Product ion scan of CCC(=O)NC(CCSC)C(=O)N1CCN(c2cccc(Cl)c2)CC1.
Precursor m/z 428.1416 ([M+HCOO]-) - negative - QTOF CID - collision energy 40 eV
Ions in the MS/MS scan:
big peaks (> 30 %): 195.0686 [C10H12ClN2-], 278.1071 [C14H17ClN3O-], 326.1114 [C15H21ClN3OS-], 186.0587 [C8H12NO2S-]. mid-size peaks (5–30 %): 229.1019 [C10H17N2O2S-], 141.1022 [C7H13N2O-], 225.0785 [C11H14ClN2O-], 195.0326 [C9H8ClN2O-], 166.0421 [C9H9ClN-], 126.0098 [C6H5ClN-], 326.1332, 169.0533 [C8H10ClN2-]. small peaks (≤ 5 %): 126.0151, 327.1058, 126.0186, 209.0456.
Collision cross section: 205.1
